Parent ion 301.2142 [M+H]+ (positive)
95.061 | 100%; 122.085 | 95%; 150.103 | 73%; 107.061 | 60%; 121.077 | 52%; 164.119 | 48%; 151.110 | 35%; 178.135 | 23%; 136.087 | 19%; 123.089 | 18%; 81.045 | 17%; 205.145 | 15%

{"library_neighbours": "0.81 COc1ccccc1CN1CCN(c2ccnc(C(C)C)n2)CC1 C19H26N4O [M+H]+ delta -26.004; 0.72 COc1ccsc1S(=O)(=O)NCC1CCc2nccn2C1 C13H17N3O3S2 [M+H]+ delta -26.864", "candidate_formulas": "C18H27F3 (+1.5 ppm), C13H25FN6O (-1.5 ppm), C16H24N6 (+2.3 ppm), C20H28O2 (-6.7 ppm); 9 CHNOPSFCl formulas within 10 ppm", "formula": "C16H24N6", "smiles": "CC(C)c1nccc(N2CCN(Cc3ccnn3C)CC2)n1", "instrument": "Bruker timsTOF Pro 2", "collision_energy": "60 eV", "ccs": "181.3"}
